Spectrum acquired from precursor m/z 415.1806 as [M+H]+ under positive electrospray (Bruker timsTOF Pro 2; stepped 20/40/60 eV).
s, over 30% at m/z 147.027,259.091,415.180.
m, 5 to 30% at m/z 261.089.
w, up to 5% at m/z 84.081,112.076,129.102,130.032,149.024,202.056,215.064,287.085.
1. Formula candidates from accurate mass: C16H29F2N2O6P (+0.5 ppm), C15H32Cl2N6OS (-0.5 ppm), C21H26N4O3S (+1.8 ppm), C16H27ClN8OS (+3.9 ppm); 138 CHNOPSFCl formulas within 10 ppm
2. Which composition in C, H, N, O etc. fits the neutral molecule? C21H26N4O3S
3. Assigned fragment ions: 287.085 C15H15N2O2S+, 259.091 C14H15N2OS+, 215.064 C12H11N2S+
4. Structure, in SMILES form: O1CCN(c2nc(-c3ccccc3)c(CC(=O)N3CCC(C)(C(N)=O)C3)s2)CC1
